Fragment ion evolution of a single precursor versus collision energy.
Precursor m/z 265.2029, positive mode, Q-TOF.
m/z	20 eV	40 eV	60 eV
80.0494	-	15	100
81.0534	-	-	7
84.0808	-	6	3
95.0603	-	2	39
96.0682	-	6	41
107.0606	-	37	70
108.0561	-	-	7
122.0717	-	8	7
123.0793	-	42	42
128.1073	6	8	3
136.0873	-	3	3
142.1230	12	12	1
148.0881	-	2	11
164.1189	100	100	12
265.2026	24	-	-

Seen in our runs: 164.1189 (C9H14N3+) tops the low-energy scan, 80.0494 (C5H6N+) tops the high-energy scan.
Adduct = [M+H]+
Fragments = 164.1189 C9H14N3+, 148.0881 C8H10N3+, 142.1230 C8H16NO+, 123.0793 C8H11O+, 107.0606 C6H7N2+, 96.0682 C5H8N2+, 95.0603 C5H7N2+, 80.0494 C5H6N+
Formula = C14H24N4O
Name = 3,6-dimethyl-N-[2-(3-methylmorpholin-4-yl)propyl]pyrazin-2-amine
Smiles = Cc1cnc(C)c(NCC(C)N2CCOCC2C)n1
